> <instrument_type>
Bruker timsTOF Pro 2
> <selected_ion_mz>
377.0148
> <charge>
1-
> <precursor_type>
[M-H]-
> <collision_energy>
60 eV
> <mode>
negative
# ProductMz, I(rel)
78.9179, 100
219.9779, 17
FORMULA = C16H15BrN2O4
PRECURSOR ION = C16H14BrN2O4-
FRAGMENTS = 219.9779 C10H7BrN-; 78.9179 Br-
GROUPS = carboxylic acid; amide; benzene ring; pyridine; morpholine; aryl bromide
SMILES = Cc1cc(C(=O)N2CCOC(C(=O)O)C2)c2cc(Br)ccc2n1
